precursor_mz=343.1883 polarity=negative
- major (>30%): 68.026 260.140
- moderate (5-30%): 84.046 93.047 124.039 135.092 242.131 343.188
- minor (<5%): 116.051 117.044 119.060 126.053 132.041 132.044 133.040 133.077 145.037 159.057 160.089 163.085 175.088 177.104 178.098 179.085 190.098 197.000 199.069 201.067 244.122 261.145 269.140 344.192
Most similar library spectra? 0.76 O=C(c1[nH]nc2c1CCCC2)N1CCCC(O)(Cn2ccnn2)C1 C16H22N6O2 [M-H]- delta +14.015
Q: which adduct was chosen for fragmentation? [M-H]-
What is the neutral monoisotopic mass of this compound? 344.1961
Molecular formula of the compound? C17H24N6O2
Deduce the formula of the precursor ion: C17H23N6O2-
Fragment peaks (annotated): 260.140 C14H18N3O2-; 242.131 C14H16N3O-; 135.092 C8H11N2-; 93.047 C5H5N2-; 68.026 C2H2N3-
What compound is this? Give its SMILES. CC(C)Nc1ncccc1C(=O)N1CCCC(O)(Cn2ccnn2)C1
Instrument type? Bruker timsTOF Pro 2
Energy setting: stepped 20/40/60 eV
Collision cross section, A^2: 179.6
